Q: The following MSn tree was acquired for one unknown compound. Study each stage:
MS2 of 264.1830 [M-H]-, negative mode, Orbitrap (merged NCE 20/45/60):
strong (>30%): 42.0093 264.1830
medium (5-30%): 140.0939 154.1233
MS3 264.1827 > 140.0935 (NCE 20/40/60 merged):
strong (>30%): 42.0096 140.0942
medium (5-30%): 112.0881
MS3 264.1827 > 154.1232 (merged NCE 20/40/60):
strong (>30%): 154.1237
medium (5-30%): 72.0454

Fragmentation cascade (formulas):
C13H22N5O- -(C8H12O)-> C5H10N5-
C13H22N5O- -(C4H6N4)-> C9H16NO-
Deduce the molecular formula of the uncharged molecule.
C13H23N5O
Structure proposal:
CC(CN(C)C(=O)C1CCCC1(C)C)c1nn[nH]n1
